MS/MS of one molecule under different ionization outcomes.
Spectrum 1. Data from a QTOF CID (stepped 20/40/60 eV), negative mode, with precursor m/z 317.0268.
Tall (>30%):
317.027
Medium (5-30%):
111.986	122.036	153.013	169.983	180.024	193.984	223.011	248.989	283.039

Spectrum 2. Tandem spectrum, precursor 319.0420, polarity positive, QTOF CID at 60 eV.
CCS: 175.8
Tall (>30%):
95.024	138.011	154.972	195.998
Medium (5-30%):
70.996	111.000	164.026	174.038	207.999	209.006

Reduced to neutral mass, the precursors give 318.0341 from 317.0268 as [M-H]-; 318.0347 from 319.0420 as [M+H]+.
FORMULA: C14H11ClN4OS
FRAGMENTS: from the [M-H]- precursor, 248.989 C11H6ClN2OS-, 223.011 C10H8ClN2S-, 193.984 C9H5ClNS-, 122.036 C5H4N3O-
SMILES: O=C(NCc1cnc(-c2ccc(Cl)cc2)s1)c1cc[nH]n1
